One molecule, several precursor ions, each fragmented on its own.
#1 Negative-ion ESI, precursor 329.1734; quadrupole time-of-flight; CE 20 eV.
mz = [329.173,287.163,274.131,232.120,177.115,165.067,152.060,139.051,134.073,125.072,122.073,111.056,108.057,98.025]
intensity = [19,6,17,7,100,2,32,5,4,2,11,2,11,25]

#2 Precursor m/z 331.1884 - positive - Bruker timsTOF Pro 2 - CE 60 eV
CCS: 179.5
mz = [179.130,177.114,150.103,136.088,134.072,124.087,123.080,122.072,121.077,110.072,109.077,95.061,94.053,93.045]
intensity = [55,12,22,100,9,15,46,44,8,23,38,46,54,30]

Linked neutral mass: 330.1807 from 329.1734 as [M-H]-; 330.1811 from 331.1884 as [M+H]+
Formula: C16H22N6O2
Fragments: from the [M-H]- precursor, 287.163 C14H19N6O-; 177.115 C9H13N4-; 139.051 C6H7N2O2-; 122.073 C6H8N3-; 108.057 C5H6N3-
Smiles: CCc1noc(C)c1NC(=O)N1CCN(c2ccnc(C)n2)CC1
